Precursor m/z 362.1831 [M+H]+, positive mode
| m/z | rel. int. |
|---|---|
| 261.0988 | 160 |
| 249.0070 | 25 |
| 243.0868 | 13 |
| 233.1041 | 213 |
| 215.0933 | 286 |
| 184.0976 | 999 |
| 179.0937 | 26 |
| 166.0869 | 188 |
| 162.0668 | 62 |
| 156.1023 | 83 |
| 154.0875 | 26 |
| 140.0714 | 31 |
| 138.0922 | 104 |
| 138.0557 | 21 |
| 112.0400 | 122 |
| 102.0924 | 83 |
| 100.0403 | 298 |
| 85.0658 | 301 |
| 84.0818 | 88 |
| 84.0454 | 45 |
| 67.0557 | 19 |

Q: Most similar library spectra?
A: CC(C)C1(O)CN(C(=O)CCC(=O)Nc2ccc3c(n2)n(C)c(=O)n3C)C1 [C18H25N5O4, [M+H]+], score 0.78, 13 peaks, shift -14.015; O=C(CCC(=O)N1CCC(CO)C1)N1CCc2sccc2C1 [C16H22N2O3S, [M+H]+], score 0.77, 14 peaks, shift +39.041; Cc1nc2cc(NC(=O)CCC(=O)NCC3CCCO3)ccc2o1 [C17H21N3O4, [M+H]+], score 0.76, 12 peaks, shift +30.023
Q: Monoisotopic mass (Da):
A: 361.1750
Q: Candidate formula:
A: C17H23N5O4
Q: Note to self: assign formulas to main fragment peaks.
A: 233.1041 C11H13N4O2+, 215.0933 C11H11N4O+, 184.0976 C9H14NO3+, 100.0403 C4H6NO2+, 85.0658 C5H9O+
Q: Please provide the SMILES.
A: Cn1c(=O)n(C)c2nc(NC(=O)CCC(=O)N3CCCC3CO)ccc21
Q: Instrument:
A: Bruker timsTOF Pro 2
Q: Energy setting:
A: 40 eV
Q: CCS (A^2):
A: 190.2
